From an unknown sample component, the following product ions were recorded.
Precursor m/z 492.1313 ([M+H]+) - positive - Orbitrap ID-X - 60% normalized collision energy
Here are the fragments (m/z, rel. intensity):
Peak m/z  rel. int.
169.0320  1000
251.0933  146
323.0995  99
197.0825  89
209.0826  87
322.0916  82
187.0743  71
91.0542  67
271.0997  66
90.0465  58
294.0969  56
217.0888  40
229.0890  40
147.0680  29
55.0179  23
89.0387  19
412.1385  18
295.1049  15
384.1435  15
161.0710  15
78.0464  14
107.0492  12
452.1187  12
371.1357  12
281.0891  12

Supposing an [M+H]+ ion, M works out to 492.1313 - 1.0073 = 491.1240 Da.
Taking C22H20F3N5O3S from the 202 candidates at 5 ppm (+0.3 ppm error, RDBE 14).
Formulas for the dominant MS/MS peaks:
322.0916 C14H11F3N5O+, loss of C8H10O2S
251.0933 C14H11N4O+, loss of C8H10F3NO2S
209.0826 C12H9N4+, loss of C10H12F3NO3S
169.0320 C6H3F2N4+, loss of C16H18FNO3S
91.0542 C7H7+, loss of C15H14F3N5O3S; benzyl/tropylium
Fragment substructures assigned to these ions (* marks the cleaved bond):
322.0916 *Nc1nc(Nc2ccc3c(c2)CCC(=O)N3)ncc1C(F)(F)F
91.0542 *Cc1cccc(*)c1
Taken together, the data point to CS(=O)(=O)c1cccc(CNc2nc(Nc3ccc4c(c3)CCC(=O)N4)ncc2C(F)(F)F)c1 (C22H20F3N5O3S).
What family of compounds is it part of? Quinolones and derivatives
